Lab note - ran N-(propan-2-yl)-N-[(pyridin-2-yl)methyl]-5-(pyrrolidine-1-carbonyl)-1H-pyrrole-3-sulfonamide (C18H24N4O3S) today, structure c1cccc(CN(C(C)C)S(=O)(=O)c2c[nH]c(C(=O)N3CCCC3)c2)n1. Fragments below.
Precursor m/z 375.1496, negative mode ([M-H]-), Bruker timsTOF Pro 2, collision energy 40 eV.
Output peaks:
162.0800=100 | 178.0745=13 | 226.0414=26 | 375.1494=8
